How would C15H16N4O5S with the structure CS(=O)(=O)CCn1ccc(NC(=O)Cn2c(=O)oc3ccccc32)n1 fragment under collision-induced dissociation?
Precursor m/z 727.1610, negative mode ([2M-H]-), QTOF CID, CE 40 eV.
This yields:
{"msms": {"257.068": [100, "C12H9N4O3-"], "148.040": [19, "C8H6NO2-"], "108.020": [44, "C4H2N3O-"]}}
CCS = 248.4
